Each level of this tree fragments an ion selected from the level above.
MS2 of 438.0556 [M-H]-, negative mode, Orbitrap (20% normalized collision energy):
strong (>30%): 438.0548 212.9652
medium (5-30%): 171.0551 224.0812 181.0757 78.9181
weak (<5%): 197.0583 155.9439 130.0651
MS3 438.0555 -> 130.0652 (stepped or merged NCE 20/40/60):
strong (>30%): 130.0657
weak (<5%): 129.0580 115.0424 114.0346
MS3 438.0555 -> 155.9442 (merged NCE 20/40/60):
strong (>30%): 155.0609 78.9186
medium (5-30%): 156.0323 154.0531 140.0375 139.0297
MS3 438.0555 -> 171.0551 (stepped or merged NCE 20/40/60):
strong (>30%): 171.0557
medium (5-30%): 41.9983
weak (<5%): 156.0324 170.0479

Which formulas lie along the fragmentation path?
C20H17BrN5O2- -(C15H14N4O2)-> C5H3BrN-
formula: C20H18BrN5O2
smiles: Cc1ccc2[nH]c(-c3nc(CCN(C)C(=O)c4cncc(Br)c4)no3)cc2c1
name: 5-BROMO-N-METHYL-N-{2-[5-(5-METHYL-1H-INDOL-2-YL)-1,2,4-OXADIAZOL-3-YL]ETHYL}PYRIDINE-3-CARBOXAMIDE
